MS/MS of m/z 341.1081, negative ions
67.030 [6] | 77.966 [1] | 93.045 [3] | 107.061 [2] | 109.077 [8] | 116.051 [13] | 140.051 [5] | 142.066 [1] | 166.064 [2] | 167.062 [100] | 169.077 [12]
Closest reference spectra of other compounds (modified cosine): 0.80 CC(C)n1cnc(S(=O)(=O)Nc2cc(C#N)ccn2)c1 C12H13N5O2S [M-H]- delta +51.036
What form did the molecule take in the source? [M-H]-
Computed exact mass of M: 342.1150
Elemental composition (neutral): C17H18N4O2S
Which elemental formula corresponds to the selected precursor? C17H17N4O2S-
What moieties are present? sulfonamide, benzene ring, pyridine, pyrazole
Give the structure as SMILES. CC(C)n1cc(S(=O)(=O)Nc2ccc(-c3ccccc3)cn2)cn1
Name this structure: N-(5-phenylpyridin-2-yl)-1-(propan-2-yl)-1H-pyrazole-4-sulfonamide
Instrument: Bruker timsTOF Pro 2
CE: 60 eV
Collision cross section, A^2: 188.1
